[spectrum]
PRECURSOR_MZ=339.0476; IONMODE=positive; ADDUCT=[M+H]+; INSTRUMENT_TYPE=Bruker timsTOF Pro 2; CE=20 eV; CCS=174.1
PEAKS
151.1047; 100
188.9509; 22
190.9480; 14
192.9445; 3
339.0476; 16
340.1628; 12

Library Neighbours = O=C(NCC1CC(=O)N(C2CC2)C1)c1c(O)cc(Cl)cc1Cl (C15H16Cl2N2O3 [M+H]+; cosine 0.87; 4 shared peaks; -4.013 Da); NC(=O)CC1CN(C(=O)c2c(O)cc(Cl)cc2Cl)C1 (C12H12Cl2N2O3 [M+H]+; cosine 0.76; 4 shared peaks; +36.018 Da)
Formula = C13H14Cl2F2N2O2
Precursor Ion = C13H15Cl2F2N2O2+
Fragments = 188.9509 C7H3Cl2O2+; 151.1047 C6H13F2N2+
Smiles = O=C(c1c(O)cc(Cl)cc1Cl)N1CCN(CC(F)F)CC1
Name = 3,5-dichloro-2-[4-(2,2-difluoroethyl)piperazine-1-carbonyl]phenol
